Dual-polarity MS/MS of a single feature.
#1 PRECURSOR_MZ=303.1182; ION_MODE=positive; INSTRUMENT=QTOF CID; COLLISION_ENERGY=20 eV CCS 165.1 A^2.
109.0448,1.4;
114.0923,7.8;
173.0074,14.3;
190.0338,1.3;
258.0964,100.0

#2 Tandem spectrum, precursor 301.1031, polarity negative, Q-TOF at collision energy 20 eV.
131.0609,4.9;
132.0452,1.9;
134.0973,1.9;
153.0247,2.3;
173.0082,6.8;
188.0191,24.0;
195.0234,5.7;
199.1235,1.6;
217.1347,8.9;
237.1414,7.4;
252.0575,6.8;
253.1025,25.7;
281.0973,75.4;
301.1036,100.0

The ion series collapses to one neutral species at 302.1109 from 303.1182 as [M+H]+, 302.1104 from 301.1031 as [M-H]-.
Question: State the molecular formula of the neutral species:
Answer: C13H19FN2O3S
Question: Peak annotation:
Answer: from the [M+H]+ precursor, 258.0964 C12H17FNO2S+; 173.0074 C7H6FO2S+; 114.0923 C6H12NO+
Question: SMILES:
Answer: CCC(CC)(NS(=O)(=O)c1c(C)cccc1F)C(N)=O
